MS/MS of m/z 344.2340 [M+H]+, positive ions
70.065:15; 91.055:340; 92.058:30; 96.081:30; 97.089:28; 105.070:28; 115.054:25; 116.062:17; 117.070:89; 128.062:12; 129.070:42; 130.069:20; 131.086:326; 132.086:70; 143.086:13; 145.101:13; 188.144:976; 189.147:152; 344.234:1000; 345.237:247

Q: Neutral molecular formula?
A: C20H29N3O2
Q: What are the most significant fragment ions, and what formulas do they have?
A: 188.144 C13H18N+; 131.086 C10H11+; 91.055 C7H7+
Q: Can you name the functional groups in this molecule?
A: amide, tertiary amine, benzene ring, piperazine, pyrrolidine
Q: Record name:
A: 1-(4-acetylpiperazin-1-yl)-2-(3-benzyl-2-methylpyrrolidin-1-yl)ethan-1-one
Q: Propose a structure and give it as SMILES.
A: CC(=O)N1CCN(C(=O)CN2CCC(Cc3ccccc3)C2C)CC1
Q: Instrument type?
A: Bruker timsTOF Pro 2
Q: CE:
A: stepped 20/40/60 eV
Q: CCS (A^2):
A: 183.5
